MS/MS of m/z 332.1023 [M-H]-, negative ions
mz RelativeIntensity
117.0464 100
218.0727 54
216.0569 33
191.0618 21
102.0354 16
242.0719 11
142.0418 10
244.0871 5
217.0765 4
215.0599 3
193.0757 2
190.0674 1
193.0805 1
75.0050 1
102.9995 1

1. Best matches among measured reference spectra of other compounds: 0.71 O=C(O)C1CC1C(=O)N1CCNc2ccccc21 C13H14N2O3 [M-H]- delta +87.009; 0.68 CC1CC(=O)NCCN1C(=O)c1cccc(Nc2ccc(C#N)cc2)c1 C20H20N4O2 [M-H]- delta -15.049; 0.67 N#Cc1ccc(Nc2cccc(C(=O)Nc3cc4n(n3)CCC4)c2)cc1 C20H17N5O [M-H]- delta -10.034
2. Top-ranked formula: C17H14F3N3O
3. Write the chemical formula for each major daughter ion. 244.0871 C16H10N3-; 218.0727 C14H8N3-; 216.0569 C14H6N3-; 191.0618 C13H7N2-; 102.0354 C7H4N-
4. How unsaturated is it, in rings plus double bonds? 11
5. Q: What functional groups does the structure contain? amide, benzene ring, pyrazole, trifluoromethyl
6. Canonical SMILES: O=C(CCC(F)(F)F)Nc1ccc(-n2ncc3ccccc32)cc1
7. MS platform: Bruker timsTOF Pro 2
8. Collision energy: 60 eV
9. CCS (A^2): 180.4
